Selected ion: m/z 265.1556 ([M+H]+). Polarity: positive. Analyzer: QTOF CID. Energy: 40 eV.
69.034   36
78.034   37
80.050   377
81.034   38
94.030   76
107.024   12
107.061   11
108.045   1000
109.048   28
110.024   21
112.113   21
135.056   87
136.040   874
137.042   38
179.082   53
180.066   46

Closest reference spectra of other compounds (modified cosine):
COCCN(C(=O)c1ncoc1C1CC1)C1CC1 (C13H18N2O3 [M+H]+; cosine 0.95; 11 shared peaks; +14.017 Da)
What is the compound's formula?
C14H20N2O3
Molecular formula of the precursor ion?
C14H21N2O3+
Give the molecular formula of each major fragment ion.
180.066 C9H10NO3+; 179.082 C9H11N2O2+; 136.040 C7H6NO2+; 135.056 C7H7N2O+; 108.045 C6H6NO+; 94.030 C5H4NO+; 81.034 C5H5O+; 80.050 C5H6N+
Structure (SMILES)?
CC(C)C1CN(C(=O)c2ncoc2C2CC2)CCO1
